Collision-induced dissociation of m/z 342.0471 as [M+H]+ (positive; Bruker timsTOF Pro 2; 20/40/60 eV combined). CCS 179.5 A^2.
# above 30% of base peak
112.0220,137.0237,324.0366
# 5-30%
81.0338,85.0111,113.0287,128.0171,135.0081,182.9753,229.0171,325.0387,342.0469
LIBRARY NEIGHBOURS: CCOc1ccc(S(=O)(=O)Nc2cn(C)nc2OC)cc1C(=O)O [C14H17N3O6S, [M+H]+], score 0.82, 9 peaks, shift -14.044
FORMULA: C14H15NO5S2
FRAGMENTS: 324.0366 C14H14NO4S2+; 137.0237 C7H5O3+; 112.0220 C5H6NS+
SMILES: CCOc1ccc(S(=O)(=O)Nc2cscc2C)cc1C(=O)O
